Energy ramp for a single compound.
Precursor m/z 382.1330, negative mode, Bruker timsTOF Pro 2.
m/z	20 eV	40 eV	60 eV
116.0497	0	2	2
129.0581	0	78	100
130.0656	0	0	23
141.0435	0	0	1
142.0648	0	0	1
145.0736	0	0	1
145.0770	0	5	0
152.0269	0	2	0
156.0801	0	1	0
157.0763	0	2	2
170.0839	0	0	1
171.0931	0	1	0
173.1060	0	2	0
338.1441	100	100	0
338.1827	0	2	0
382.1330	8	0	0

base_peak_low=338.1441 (C20H21ClN3-); base_peak_high=129.0581 (C9H7N-)
Question: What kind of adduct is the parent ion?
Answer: [M-H]-
Question: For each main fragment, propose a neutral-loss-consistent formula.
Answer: 338.1441 C20H21ClN3-; 130.0656 C9H8N-; 129.0581 C9H7N-
Question: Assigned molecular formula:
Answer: C21H22ClN3O2
Question: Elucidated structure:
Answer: O=C(O)c1ccc(CN2CCN(Cc3cc4ccccc4[nH]3)CC2)cc1Cl
